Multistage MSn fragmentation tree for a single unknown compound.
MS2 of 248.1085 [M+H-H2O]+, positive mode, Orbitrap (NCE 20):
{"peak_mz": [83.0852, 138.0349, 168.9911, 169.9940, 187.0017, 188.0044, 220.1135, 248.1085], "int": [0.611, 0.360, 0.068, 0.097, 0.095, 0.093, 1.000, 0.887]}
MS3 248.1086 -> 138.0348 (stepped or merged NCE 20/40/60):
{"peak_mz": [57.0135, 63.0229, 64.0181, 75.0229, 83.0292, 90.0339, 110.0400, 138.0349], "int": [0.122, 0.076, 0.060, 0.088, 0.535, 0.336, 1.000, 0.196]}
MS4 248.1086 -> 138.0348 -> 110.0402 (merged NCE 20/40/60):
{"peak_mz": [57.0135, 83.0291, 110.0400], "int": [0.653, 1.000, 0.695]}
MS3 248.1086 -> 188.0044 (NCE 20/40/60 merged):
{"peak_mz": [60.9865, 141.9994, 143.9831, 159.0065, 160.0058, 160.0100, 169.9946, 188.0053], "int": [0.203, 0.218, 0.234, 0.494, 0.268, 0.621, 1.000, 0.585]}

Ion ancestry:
C14H15FNO2+ -(C7H10O)-> C7H5FNO+ -(CO)-> C6H5FN+
FORMULA: C14H16FNO3
NAME: 2-[(2-fluorophenyl)carbamoyl]cyclohexane-1-carboxylic acid
SMILES: O=C(O)C1CCCCC1C(=O)Nc1ccccc1F
